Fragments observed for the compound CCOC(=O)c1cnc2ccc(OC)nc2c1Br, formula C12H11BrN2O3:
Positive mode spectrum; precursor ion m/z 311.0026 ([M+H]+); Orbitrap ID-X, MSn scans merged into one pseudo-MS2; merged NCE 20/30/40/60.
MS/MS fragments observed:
strong, over 30%: [311.0024 [C12H12BrN2O3+]	282.9711 [C10H8BrN2O3+]]
medium, 5 to 30%: [254.9761 [C9H8BrN2O2+]	238.9813 [C9H8BrN2O+]	236.9658 [C9H6BrN2O+]	175.0502 [C9H7N2O2+]	159.0552 [C9H7N2O+]	132.0682 [C8H8N2+]	131.0603 [C8H7N2+]	130.0525 [C8H6N2+]]
weak, up to 5%: [253.9683 [C9H7BrN2O2+]	208.9709 [C8H6BrN2+]	203.0451 [C10H7N2O3+]	176.0581 [C9H8N2O2+]	160.0631 [C9H8N2O+]	104.0494]
